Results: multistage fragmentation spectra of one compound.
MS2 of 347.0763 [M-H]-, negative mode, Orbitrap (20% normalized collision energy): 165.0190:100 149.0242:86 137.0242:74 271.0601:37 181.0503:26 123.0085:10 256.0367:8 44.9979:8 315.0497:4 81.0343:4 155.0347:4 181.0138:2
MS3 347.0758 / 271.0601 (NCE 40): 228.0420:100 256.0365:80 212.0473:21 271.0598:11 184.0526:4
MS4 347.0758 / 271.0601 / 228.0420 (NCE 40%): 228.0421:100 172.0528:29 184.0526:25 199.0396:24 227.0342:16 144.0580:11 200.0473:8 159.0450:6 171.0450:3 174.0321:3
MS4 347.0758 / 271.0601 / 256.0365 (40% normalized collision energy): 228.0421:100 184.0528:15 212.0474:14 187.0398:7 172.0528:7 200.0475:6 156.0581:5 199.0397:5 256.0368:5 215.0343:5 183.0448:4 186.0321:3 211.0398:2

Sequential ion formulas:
C17H15O8-, minus C2H4O3 gives C15H11O5-, minus C2H3O gives C13H8O4-
C17H15O8-, minus C2H4O3 gives C15H11O5-, minus CH3 gives C14H8O5-
1. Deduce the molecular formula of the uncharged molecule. C17H16O8
2. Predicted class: Benzene and substituted derivatives / Diphenylethers
3. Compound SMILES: COC(=O)c1c(O)cc(C)cc1Oc1c(OC)cc(O)cc1C(=O)O
